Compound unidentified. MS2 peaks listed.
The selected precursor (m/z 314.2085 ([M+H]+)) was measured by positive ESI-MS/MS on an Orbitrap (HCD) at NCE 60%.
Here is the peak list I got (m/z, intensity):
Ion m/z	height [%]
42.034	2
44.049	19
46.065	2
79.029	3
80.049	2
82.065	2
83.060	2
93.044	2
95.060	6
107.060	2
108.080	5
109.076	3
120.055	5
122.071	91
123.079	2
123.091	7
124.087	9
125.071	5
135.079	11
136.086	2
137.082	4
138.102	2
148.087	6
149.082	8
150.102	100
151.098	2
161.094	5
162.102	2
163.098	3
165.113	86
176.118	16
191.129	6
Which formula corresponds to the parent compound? C16H23N7. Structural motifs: aniline nitrogen; piperazine; pyrimidine. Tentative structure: N1(c2ncc(CC)cn2)CCN(c2ccc(N(C)C)nn2)CC1. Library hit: 6-[4-(5-Ethylpyrimidin-2-yl)piperazin-1-yl]-N,N-dimethylpyridazin-3-amine.
